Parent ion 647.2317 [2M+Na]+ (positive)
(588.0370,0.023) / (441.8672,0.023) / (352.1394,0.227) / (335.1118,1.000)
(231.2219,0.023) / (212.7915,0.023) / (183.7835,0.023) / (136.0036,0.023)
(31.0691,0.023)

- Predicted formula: C14H15F3N4O
- Parent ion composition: C28H30F6N8NaO2+
- Instrument: Bruker timsTOF Pro 2
- CE: 20 eV
- Collision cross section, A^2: 254.2
